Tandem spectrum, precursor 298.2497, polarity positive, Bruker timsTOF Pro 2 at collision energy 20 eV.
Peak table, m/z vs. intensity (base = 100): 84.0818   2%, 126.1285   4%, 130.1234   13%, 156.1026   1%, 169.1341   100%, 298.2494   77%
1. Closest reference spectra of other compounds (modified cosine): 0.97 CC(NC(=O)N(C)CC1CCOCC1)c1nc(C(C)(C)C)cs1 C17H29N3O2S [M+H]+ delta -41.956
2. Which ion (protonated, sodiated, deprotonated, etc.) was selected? [M+H]+
3. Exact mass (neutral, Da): 297.2416
4. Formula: C16H31N3O2
5. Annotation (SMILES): CCCN1CCC(NC(=O)N2CCC(OCC)CC2)CC1
